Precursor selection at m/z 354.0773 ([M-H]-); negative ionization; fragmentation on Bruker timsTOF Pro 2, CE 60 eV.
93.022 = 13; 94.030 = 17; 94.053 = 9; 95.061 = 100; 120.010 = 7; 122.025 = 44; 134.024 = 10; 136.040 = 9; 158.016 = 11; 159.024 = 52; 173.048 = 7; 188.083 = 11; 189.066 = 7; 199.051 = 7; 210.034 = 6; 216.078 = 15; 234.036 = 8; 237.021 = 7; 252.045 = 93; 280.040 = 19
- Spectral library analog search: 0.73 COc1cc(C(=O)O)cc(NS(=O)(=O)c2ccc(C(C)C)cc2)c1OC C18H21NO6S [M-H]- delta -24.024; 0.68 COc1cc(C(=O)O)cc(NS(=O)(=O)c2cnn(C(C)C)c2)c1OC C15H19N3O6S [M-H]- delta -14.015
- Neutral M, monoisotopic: 355.0838
- Which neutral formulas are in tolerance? C14H17N3O6S (+2.2 ppm), C17H22ClNOS2 (+4.1 ppm), C8H17ClF3N5O5 (-6.9 ppm), C12H22ClF4NS2 (+7.7 ppm), C15H13ClF3N5 (+9.6 ppm); 113 CHNOPSFCl formulas within 10 ppm
- Candidate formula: C14H17N3O6S
- Structure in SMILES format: COc1cc(C(=O)O)cc(NS(=O)(=O)c2cnn(C)c2C)c1OC
